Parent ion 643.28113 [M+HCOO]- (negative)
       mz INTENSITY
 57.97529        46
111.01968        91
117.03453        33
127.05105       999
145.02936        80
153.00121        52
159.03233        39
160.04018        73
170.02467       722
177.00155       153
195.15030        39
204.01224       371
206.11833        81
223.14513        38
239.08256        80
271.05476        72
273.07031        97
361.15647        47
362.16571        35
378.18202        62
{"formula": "C31H42N4O6S", "precursor_ion": "C32H43N4O8S-", "smiles": "CC(C(=O)NC(C(=O)N1CCCC1c1nc(C(=O)c2cccc(O)c2)cs1)C1CCCCC1)N(C)C(=O)OC(C)(C)C", "name": "cIAP1 ligand 1", "instrument": "Orbitrap ID-X", "collision_energy": "NCE 60"}
